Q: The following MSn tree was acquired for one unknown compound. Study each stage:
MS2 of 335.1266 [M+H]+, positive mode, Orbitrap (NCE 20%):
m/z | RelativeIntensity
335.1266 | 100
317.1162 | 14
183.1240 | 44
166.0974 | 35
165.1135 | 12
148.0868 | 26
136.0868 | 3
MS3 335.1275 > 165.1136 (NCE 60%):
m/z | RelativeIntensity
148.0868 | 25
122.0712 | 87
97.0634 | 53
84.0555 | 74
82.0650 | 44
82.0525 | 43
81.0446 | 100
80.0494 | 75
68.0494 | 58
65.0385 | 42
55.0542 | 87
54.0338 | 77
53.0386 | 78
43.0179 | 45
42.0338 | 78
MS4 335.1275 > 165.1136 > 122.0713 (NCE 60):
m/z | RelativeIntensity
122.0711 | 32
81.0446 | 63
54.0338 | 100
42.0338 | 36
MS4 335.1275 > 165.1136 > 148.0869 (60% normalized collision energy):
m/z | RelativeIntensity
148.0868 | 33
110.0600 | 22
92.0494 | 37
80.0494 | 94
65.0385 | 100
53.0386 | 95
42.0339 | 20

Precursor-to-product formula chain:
C16H20ClN4O2+ -(C8H7ClO2)-> C8H13N4+ -(C2H5N)-> C6H8N3+
C16H20ClN4O2+ -(C8H7ClO2)-> C8H13N4+ -(H3N)-> C8H10N3+
Formula	C16H19ClN4O2
Smiles	Cc1nc(C2CCC(CNC(=O)Cc3ccccc3Cl)O2)n[nH]1
